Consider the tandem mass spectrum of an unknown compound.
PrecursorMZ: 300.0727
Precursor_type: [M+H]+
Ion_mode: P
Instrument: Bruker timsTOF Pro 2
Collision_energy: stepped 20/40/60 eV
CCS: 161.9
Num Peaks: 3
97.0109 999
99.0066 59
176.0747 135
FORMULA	C13H17NO3S2
SMILES	O=C(Cc1cccs1)N(C1CC1)C1CCS(=O)(=O)C1
